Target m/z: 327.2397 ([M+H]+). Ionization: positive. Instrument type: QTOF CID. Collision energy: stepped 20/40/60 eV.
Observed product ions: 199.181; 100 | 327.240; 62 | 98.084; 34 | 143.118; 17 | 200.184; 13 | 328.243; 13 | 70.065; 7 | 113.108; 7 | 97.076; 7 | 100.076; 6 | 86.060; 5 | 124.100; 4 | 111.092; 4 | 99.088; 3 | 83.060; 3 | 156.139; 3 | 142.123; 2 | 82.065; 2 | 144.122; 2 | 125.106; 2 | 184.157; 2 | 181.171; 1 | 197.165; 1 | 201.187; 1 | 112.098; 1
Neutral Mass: 326.2318
Precursor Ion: C16H31N4O3+
Fragments: 199.181 C11H23N2O+; 143.118 C7H15N2O+; 98.084 C5H10N2+
Formula: C16H30N4O3
Rdbe: 4
Groups: alcohol, methoxy, tertiary amine, piperazine
Smiles: COCCc1noc(CN2CCN(CC(O)C(C)(C)C)CC2)n1
